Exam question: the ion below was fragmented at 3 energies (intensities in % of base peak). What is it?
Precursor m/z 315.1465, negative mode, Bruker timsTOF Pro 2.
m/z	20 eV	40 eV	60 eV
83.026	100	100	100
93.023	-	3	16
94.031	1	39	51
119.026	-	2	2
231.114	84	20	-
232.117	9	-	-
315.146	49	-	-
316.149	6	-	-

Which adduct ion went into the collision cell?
[M-H]-
Which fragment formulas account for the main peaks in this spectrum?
231.114 C13H15N2O2-, 94.031 C5H4NO-, 83.026 C3H3N2O-
Predicted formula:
C16H20N4O3
Structural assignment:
Cc1nc(C2(NC(=O)c3ccc(O)nc3)CCCCCC2)no1
